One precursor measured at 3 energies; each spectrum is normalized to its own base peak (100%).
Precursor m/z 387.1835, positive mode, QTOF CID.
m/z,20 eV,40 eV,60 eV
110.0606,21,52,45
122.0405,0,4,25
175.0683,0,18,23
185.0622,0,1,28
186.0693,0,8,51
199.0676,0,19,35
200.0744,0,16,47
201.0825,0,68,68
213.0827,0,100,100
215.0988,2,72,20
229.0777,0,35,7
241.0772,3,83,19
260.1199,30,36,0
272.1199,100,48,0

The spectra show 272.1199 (C15H15FN3O+) as the strongest signal at low energy, with 213.0827 (C13H10FN2+) taking its place at high energy.
Question: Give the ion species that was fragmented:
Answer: [M+H]+
Question: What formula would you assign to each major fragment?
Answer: 272.1199 C15H15FN3O+, 260.1199 C14H15FN3O+, 241.0772 C14H10FN2O+, 229.0777 C13H10FN2O+, 215.0988 C13H12FN2+, 213.0827 C13H10FN2+, 201.0825 C12H10FN2+, 200.0744 C12H9FN2+
Question: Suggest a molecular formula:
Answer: C20H23FN4O3
Question: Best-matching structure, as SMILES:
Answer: CN1C(=O)CC(CNC(=O)C2CCOC2)C1c1cnn(-c2ccc(F)cc2)c1
